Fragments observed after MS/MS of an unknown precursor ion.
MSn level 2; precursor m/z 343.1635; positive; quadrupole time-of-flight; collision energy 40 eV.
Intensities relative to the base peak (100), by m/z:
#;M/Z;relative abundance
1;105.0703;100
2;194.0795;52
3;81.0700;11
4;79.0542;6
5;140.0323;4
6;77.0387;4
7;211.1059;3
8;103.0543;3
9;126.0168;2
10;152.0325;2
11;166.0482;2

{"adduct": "[M+H]+", "formula": "C17H21F3N2O2", "smiles": "C1(CNC(=O)Cc2ccc(C)cc2)CCN(C(=O)C(F)(F)F)CC1"}
